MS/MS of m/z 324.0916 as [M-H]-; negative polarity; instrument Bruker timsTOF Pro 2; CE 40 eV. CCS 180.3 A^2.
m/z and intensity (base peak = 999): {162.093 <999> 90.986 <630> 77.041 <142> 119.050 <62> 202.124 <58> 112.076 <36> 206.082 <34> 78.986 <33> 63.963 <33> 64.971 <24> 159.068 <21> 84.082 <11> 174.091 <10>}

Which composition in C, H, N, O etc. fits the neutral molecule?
C15H19NO5S
Which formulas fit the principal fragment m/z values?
206.082 C11H12NO3-; 202.124 C13H16NO-; 162.093 C10H12NO-; 112.076 C6H10NO-; 90.986 C2H3O2S-; 78.986 CH3O2S-; 77.041 C6H5-; 63.963 O2S-
Rings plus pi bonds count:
7
Candidate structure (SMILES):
CCCN(C(=O)c1cccc(C(=O)O)c1)C1CCS(=O)(=O)C1
